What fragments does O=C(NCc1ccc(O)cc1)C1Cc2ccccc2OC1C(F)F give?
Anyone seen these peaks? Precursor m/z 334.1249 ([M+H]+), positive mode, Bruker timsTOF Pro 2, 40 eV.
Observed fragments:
77.0385(6.2) C6H5+
107.0496(100.0) C7H7O+
163.0559(2.2) C10H8FO+
183.0618(13.1) C10H9F2O+
Collision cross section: 176.1
